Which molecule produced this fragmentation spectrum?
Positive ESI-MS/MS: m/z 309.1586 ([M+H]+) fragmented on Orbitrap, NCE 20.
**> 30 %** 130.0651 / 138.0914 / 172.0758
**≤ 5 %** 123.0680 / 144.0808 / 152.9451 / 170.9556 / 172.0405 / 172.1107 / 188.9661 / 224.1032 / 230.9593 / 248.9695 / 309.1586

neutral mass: 308.1525
precursor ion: C19H21N2O2+
fragments: 172.0758 C11H10NO+, 138.0914 C8H12NO+, 130.0651 C9H8N+
formula: C19H20N2O2
smiles: c1c[nH]c2cccc(CCC(=O)Nc3cc(C)ccc3OC)c12
name: 3-(1H-INDOL-4-YL)-N-(2-METHOXY-5-METHYLPHENYL)PROPANAMIDE
